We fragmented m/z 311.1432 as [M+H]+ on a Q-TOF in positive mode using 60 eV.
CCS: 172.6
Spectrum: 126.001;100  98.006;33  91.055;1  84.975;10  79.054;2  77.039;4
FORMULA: C15H22N2O3S
SMILES: CCOC1CC(O)C12CCN(C(=O)c1csc(C)n1)CC2
